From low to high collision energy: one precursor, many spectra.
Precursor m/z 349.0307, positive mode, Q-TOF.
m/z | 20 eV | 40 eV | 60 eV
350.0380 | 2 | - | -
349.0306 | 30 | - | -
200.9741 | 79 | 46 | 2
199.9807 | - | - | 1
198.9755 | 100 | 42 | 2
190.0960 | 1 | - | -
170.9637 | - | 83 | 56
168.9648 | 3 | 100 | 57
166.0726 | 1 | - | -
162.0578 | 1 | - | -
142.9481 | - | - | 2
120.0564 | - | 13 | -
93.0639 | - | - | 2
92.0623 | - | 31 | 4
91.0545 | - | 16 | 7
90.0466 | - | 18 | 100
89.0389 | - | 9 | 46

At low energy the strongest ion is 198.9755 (C8H8BrO+), but at high energy 90.0466 (C7H6+) outgrows it.
How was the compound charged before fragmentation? [M+H]+. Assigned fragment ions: 198.9755 C8H8BrO+; 168.9648 C7H6Br+; 92.0623 C7H8+; 91.0545 C7H7+; 90.0466 C7H6+; 89.0389 C7H5+. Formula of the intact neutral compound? C14H13BrN4O2. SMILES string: COc1ccc(Br)cc1Cn1cnc2c(cnn2C)c1=O.
